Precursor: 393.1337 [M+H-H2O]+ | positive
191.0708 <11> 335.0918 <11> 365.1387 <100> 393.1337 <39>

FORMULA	C23H22O7
NEUTRAL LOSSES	CO (carbon monoxide) to 365.1387
CLASS	Phenylpropanoids and polyketides > Isoflavonoids > Rotenoids
NP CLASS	Shikimates and Phenylpropanoids / Isoflavonoids / Rotenoids
SMILES	O(C)c1cc2c(cc1OC)C1(O)C(=O)c3ccc4c(c3OC1CO2)C=CC(C)(C)O4
NAME	Tephrosin
MAIN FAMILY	Fabaceae
INSTRUMENT	Orbitrap ID-X, MSn scans merged into one pseudo-MS2
COLLISION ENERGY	merged NCE 20/30/40/60
